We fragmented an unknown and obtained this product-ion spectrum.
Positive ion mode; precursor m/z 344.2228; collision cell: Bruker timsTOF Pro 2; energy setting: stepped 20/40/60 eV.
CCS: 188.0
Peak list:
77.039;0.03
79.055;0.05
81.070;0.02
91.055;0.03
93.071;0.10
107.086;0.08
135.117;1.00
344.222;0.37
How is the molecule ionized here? [M+H]+. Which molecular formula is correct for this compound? C21H29NO3. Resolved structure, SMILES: COc1ccc(CCC(=O)NC23CC4CC(CC(C4)C2)C3)cc1OC. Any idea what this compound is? N-(adamantan-1-yl)-3-(3,4-dimethoxyphenyl)propanamide.
